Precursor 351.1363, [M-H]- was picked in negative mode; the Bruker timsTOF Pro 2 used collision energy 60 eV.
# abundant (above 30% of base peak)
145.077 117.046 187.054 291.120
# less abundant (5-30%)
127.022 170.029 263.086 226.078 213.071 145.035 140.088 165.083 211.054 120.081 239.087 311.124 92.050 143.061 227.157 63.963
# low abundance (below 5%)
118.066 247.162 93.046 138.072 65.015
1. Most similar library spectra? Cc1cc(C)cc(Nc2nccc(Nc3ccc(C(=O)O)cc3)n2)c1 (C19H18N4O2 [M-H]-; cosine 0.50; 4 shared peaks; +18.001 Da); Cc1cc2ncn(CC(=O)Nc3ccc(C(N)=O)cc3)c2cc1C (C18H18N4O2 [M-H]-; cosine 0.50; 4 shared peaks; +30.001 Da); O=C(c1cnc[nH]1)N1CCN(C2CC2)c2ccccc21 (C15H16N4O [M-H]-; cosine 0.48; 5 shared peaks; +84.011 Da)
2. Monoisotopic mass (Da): 352.1432
3. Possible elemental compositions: C16H27F2O2PS (-0.5 ppm), C15H23F3N2O2S (+1.0 ppm), C8H23F3N8S2 (-1.0 ppm), C16H26ClFO5 (-4.8 ppm), C20H21ClN4 (-5.4 ppm); 74 CHNOPSFCl formulas within 10 ppm
4. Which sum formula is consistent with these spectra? C15H23F3N2O2S
5. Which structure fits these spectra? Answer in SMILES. C1CCCC(NS(=O)(=O)CC2(C#N)CCCC2)C1CC(F)(F)F
6. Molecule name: 1-(1-cyanocyclopentyl)-N-[(1S,2S)-2-(2,2,2-trifluoroethyl)cyclohexyl]methanesulfonamide
